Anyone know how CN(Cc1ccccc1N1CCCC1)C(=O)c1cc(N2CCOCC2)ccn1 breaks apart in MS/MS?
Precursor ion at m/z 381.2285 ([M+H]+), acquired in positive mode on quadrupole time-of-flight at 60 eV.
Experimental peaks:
160.113,"1.000" [C11H14N+]  118.066,"0.425" [C8H8N+]  91.054,"0.308" [C7H7+]  158.097,"0.140" [C11H12N+]  117.058,"0.083" [C8H7N+]  130.064,"0.043" [C9H8N+]  145.089,"0.036" [C10H11N+]  131.073,"0.028" [C9H9N+]  144.081,"0.027" [C10H10N+]  143.072,"0.020" [C10H9N+]
